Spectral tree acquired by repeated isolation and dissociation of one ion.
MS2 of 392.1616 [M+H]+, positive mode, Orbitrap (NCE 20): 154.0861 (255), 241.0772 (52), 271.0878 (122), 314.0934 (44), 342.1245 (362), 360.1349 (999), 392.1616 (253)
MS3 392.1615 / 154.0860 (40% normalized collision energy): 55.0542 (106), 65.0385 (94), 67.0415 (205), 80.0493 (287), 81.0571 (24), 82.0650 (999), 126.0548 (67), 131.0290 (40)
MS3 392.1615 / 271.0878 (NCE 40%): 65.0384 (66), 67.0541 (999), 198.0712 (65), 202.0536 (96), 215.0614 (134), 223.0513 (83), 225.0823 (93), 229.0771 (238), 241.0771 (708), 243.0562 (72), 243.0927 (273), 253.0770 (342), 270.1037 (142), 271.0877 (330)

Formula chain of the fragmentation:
C19H23FN3O5+, minus C11H11FN2O3 gives C8H12NO2+
C19H23FN3O5+, minus C4H11NO3 gives C15H12FN2O2+
Q: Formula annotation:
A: C19H22FN3O5
Q: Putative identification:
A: METHYL 4-{[1-(ETHOXYCARBONYL)PIPERIDIN-4-YL]AMINO}-6-FLUORO-2-OXO-1,2-DIHYDROQUINOLINE-3-CARBOXYLATE
Q: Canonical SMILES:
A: C1CN(C(=O)OCC)CCC1Nc1c(C(=O)OC)c(=O)[nH]c2ccc(F)cc12
